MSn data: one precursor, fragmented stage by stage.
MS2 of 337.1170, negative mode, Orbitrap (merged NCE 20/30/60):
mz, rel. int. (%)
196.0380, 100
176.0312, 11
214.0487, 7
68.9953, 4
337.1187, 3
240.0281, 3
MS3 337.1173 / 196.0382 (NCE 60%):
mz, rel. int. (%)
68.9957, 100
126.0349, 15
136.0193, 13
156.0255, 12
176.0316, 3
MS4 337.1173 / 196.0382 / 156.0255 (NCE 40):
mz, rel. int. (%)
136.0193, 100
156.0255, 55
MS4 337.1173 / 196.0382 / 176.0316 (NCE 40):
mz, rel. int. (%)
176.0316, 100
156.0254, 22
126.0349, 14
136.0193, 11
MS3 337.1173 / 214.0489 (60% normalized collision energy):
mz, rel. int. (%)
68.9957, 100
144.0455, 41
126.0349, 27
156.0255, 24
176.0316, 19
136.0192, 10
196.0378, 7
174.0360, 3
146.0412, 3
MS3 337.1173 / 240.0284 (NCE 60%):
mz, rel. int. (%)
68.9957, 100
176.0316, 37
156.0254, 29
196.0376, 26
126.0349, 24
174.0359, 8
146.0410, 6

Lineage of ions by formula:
C17H16F3N2O2-, minus C7H11NO2 gives C10H5F3N-, minus F2H2 gives C10H3FN-
C17H16F3N2O2-, minus C7H11NO2 gives C10H5F3N-, minus FH gives C10H4F2N-
Name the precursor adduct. [M-H]-. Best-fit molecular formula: C17H17F3N2O2. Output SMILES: O=C(NCC1CCCOC1)c1cnc2ccccc2c1C(F)(F)F.
